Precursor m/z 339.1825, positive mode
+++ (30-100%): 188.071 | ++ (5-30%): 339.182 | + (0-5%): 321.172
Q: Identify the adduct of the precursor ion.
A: [M+H]+
Q: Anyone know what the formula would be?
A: C19H22N4O2
Q: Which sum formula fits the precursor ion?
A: C19H23N4O2+
Q: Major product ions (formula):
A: 188.071 C11H10NO2+
Q: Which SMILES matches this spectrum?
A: C1Cc2cc(C(=O)Nc3ccc(C)nc3N(C)C)ccc2N(C)C1=O
Q: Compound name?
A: N-[2-(dimethylamino)-6-methylpyridin-3-yl]-1-methyl-2-oxo-1,2,3,4-tetrahydroquinoline-6-carboxamide
Q: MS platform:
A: Bruker timsTOF Pro 2
Q: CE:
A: 20 eV
Q: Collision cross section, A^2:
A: 191.6
